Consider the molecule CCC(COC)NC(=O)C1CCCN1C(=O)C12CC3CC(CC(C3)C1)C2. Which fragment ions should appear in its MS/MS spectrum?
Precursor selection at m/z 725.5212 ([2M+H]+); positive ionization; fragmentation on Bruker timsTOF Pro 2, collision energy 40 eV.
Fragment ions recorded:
MAJOR, 30-100%: 232.171; 260.164 | MODERATE, 5-30%: 319.145; 363.262
CCS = 266.0
